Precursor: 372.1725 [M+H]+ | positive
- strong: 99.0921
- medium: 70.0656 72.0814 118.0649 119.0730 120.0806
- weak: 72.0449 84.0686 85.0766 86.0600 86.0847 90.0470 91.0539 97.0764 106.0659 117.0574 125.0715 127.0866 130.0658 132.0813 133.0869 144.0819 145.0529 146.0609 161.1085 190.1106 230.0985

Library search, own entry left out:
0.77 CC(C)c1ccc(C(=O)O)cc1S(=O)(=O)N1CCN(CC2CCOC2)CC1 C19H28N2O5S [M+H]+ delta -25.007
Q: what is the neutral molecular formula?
C20H22FN3O3
Which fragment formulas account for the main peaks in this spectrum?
120.0806 C8H10N+; 119.0730 C8H9N+; 118.0649 C8H8N+; 99.0921 C5H11N2+; 70.0656 C4H8N+
Write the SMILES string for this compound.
CN1CCN(CC(=O)Nc2cccc(COc3cccc(F)c3)c2)CC1=O
Instrument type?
Bruker timsTOF Pro 2
Which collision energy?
60 eV
CCS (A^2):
183.6
